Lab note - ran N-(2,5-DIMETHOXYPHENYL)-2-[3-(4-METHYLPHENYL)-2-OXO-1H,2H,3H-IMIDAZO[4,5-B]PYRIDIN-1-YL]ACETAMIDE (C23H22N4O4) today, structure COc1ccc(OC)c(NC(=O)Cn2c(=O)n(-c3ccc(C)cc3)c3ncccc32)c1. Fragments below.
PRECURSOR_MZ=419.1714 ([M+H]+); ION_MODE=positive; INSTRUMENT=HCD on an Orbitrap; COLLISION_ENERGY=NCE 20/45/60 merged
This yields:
strong (>30%): 210.1026 [C13H12N3+] 238.0975 [C14H12N3O+] 419.1707 [C23H23N4O4+]
medium (5-30%): 78.0336 239.1051
weak (<5%): 94.0523 183.0916 195.0916 211.0865 211.1105 226.0977 [C13H12N3O+] 266.0925 [C15H12N3O2+]
